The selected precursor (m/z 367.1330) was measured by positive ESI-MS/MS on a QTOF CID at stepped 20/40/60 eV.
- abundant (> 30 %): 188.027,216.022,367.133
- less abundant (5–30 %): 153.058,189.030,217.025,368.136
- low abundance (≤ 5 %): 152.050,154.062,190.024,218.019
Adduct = [M+H]+
Neutral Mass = 366.1247
Precursor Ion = C20H20ClN4O+
Formula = C20H19ClN4O
Groups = amide, benzene ring, pyridine, piperidine, pyrazole, aryl chloride
Smiles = O=C(c1cc(-c2ccccn2)ccc1Cl)N1CCC(c2ccn[nH]2)CC1
Name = 2-{4-chloro-3-[4-(1H-pyrazol-5-yl)piperidine-1-carbonyl]phenyl}pyridine
